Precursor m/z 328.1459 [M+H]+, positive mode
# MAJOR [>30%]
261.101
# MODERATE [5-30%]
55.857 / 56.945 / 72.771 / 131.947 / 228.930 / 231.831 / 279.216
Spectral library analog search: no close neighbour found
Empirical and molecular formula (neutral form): C18H18FN3O2
Can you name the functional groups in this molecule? amide; benzene ring; aryl fluoride
Candidate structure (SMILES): O=C(NC1CN(C(=O)c2c[nH]cc2-c2ccc(F)cc2)C1)C1CC1
What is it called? N-{1-[4-(4-fluorophenyl)-1H-pyrrole-3-carbonyl]azetidin-3-yl}cyclopropanecarboxamide
Which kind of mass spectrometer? Bruker timsTOF Pro 2
Collision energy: 20 eV
CCS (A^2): 256.7
